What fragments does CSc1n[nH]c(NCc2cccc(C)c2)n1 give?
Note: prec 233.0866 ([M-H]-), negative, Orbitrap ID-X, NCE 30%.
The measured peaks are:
s, over 30% | 128.0158 [C3H4N4S-],112.9923 [C2HN4S-],57.9752
m, 5 to 30% | 218.0626 [C10H10N4S-],233.0861 [C11H13N4S-]
